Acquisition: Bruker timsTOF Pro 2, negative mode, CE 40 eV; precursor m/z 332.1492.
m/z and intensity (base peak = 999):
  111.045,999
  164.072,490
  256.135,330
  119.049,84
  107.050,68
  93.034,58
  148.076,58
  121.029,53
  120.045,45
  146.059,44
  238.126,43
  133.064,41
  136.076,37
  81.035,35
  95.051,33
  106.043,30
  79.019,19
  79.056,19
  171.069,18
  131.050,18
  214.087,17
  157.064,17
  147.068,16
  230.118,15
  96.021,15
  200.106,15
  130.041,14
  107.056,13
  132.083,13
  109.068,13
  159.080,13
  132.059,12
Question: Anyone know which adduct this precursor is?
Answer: [M-H]-
Question: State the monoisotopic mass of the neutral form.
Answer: 333.1576
Question: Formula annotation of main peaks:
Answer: 256.135 C16H18NO2-; 164.072 C9H10NO2-; 111.045 C6H7O2-
Question: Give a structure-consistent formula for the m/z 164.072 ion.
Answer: C9H10NO2-
Question: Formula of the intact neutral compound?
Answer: C18H23NO5
Question: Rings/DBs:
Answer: 8
Question: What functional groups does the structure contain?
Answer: carboxylic acid; methoxy; tertiary amine; pyrrolidine; furan
Question: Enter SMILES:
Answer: COCc1ccc(C2CCCN2C(C)c2cc(C)c(C(=O)O)o2)o1
Question: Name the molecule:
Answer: 5-(1-{2-[5-(methoxymethyl)furan-2-yl]pyrrolidin-1-yl}ethyl)-3-methylfuran-2-carboxylic acid
